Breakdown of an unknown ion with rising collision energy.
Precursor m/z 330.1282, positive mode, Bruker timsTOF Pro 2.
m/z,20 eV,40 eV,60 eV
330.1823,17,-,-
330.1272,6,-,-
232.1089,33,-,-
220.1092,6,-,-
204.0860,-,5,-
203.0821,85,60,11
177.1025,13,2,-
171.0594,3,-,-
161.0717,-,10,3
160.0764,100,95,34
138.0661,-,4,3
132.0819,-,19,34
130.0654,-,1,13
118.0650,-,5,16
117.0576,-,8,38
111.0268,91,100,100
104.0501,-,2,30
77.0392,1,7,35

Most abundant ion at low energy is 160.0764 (C10H10NO+); at high energy it is 111.0268 (C6H7S+).
adduct	[M+H]+
fragments	232.1089 C12H14N3O2+, 203.0821 C11H11N2O2+, 177.1025 C10H13N2O+, 160.0764 C10H10NO+, 132.0819 C9H10N+, 130.0654 C9H8N+, 118.0650 C8H8N+, 117.0576 C8H7N+
formula	C17H19N3O2S
name	3-[(5-methylthiophen-2-yl)methyl]-1-(5-oxo-1-phenylpyrrolidin-3-yl)urea
smiles	Cc1ccc(CNC(=O)NC2CC(=O)N(c3ccccc3)C2)s1
